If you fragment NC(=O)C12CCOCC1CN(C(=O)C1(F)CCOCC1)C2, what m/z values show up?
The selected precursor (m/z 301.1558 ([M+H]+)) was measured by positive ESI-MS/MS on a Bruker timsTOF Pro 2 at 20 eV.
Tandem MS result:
281.1499   100, 251.1393   59, 301.1559   52, 183.1134   46, 256.1344   13, 236.1280   7, 171.1123   5
